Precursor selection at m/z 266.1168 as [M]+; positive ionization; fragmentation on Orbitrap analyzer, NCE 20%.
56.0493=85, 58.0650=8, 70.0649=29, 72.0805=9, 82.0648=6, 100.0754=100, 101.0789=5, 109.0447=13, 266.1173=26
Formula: C15H14N4O
